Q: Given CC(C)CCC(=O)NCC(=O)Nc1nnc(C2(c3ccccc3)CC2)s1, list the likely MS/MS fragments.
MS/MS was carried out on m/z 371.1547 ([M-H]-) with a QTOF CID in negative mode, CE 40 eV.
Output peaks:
**High (>30%)** 98.036; 154.087 [C8H12NO2-]; 196.109; 216.060 [C11H10N3S-]; 273.082 [C13H13N4OS-]
**Mid (5-30%)** 72.986; 130.008 [C3H4N3OS-]
**Low (<5%)** 80.026; 126.093 [C7H12NO-]; 133.012; 211.099; 239.094
